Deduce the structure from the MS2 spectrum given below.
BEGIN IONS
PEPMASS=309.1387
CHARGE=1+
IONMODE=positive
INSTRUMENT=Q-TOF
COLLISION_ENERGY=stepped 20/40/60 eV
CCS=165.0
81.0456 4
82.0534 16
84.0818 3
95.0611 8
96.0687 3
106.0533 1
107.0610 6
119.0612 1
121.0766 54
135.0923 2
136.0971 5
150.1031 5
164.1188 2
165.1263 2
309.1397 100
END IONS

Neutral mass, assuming [M+H]+: 309.1387 - 1.0073 = 308.1314 Da.
Of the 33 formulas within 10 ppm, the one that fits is C14H20N4O2S (+2.4 ppm, RDBE 7).
What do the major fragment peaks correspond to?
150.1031 C8H12N3+, loss of C6H9NO2S
121.0766 C7H9N2+, loss of C7H12N2O2S
107.0610 C6H7N2+, loss of C8H14N2O2S
96.0687 C5H8N2+, loss of C9H13N2O2S
95.0611 C5H7N2+, loss of C9H14N2O2S
82.0534 C4H6N2+, loss of C10H15N2O2S
81.0456 C4H5N2+, loss of C10H16N2O2S
Proposed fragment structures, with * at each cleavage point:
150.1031 *N(*)CC1CCc2nccn2C1
121.0766 *C1CCc2nccn2C1
107.0610 *CCc1nccn1C*
Hence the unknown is CN(CC1CCc2nccn2C1)S(=O)(=O)CC1(C#N)CC1, corresponding to C14H20N4O2S.
